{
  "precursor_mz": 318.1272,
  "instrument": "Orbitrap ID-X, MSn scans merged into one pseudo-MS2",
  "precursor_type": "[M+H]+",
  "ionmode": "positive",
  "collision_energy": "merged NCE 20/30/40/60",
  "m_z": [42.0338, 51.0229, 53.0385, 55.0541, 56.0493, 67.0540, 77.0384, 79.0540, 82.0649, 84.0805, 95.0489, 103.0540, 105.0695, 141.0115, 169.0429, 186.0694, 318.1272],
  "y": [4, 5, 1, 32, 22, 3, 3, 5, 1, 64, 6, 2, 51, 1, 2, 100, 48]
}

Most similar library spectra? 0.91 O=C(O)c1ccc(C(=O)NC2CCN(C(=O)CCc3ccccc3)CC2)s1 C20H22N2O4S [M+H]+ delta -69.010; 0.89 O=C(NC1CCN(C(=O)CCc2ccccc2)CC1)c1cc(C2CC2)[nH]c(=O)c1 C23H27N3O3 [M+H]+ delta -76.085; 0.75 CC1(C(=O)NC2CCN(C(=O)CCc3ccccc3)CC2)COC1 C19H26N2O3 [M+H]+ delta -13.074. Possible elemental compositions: C16H19N3O2S (+0.4 ppm), C8H23N5O4S2 (+2.5 ppm), C11H22F3N3S2 (-2.5 ppm), C11H20ClN7S (+3.1 ppm); 24 CHNOPSFCl formulas within 5 ppm. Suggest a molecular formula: C16H19N3O2S. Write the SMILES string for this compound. Cc1cccc(CC(=O)N2CCC(Oc3nncs3)CC2)c1.
